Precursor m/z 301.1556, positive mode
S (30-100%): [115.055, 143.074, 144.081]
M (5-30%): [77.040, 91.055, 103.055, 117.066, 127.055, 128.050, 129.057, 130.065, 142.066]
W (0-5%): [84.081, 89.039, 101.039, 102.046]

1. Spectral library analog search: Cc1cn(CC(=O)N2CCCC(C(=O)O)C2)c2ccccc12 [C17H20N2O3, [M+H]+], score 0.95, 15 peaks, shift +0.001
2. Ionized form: [M+H]+
3. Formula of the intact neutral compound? C17H20N2O3
4. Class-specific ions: 130.065 = indolylmethyl (quinolinium), 77.040 = phenyl
5. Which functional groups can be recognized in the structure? carboxylic acid, amide, benzene ring, indole, pyrrolidine
6. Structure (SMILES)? Cc1cn(CC(=O)N2CCC(C)(C(=O)O)C2)c2ccccc12
7. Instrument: Bruker timsTOF Pro 2
8. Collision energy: 60 eV
9. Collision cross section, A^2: 170.8
